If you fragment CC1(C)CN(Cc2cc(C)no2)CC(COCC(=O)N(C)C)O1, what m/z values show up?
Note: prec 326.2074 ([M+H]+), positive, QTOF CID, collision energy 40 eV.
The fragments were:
<pre>
68.050; 169 C4H6N+
82.065; 138 C5H8N+
84.081; 503 C5H10N+
86.060; 672 C4H8NO+
94.065; 246 C6H8N+
96.045; 1000 C5H6NO+
98.097; 133 C6H12N+
104.071; 522 C4H10NO2+
108.081; 143 C7H10N+
109.089; 236 C7H11N+
125.072; 141 C6H9N2O+
126.092; 451 C7H12NO+
146.082; 567 C6H12NO3+
151.087; 598 C8H11N2O+
179.118; 115 C10H15N2O+
</pre>
CCS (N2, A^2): 173.5
